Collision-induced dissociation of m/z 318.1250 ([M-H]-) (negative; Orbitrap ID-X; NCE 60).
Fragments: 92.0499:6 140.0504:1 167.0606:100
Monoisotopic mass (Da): 319.1321. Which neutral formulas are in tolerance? C19H17N3O2 (+0.6 ppm), C9H23F2N5OS2 (+3.3 ppm), C10H23ClFN3O5 (+3.9 ppm); 21 CHNOPSFCl formulas within 5 ppm. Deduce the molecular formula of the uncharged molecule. C19H17N3O2. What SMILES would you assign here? COc1ccc2ccccc2c1C=NNC(=O)Nc1ccccc1.
